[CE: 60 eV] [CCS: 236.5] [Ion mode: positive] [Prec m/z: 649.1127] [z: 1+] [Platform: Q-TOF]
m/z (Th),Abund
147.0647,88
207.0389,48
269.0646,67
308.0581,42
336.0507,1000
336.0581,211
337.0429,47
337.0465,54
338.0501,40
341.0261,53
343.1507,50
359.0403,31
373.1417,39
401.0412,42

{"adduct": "[2M+Na]+", "formula": "C13H15NO6S", "precursor_ion": "C26H30N2NaO12S2+", "groups": "carboxylic acid; sulfonamide; benzene ring; morpholine", "name": "4-(2,3-dihydro-1-benzofuran-7-sulfonyl)morpholine-2-carboxylic acid", "smiles": "O=C(O)C1CN(S(=O)(=O)c2cccc3c2OCC3)CCO1"}
